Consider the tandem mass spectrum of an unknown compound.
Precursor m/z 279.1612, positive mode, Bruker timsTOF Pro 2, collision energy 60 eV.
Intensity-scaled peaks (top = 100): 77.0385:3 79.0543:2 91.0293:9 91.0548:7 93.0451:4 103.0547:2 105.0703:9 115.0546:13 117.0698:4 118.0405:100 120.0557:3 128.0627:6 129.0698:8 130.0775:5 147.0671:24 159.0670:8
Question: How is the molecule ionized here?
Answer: [M+H]+
Question: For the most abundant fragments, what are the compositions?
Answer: 147.0671 C7H7N4+; 118.0405 C6H4N3+; 115.0546 C9H7+
Question: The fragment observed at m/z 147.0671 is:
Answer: C7H7N4+
Question: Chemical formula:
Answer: C17H18N4
Question: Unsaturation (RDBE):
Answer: 11
Question: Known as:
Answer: 3-(2-methylphenyl)-1-{7H-pyrrolo[2,3-d]pyrimidin-4-yl}pyrrolidine
Question: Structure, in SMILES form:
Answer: Cc1ccccc1C1CCN(c2ncnc3[nH]ccc23)C1
